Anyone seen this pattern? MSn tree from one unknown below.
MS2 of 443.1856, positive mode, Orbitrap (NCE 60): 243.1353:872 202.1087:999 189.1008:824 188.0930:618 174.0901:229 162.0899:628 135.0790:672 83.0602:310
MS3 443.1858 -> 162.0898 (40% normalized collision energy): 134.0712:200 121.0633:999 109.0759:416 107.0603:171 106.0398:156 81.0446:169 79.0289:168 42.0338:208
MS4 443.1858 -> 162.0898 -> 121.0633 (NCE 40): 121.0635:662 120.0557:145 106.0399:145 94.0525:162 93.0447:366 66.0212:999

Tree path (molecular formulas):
C21H27N6O3S+ -(C13H17N2O3S)-> C8H10N4+ -(C2H3N)-> C6H7N3+
Adduct: [M+H]+
Formula: C21H26N6O3S
Smiles: c1cnc(C)n1-c1cc(N2CCN(S(=O)(=O)c3cc(OC)c(C)cc3C)CC2)ncn1
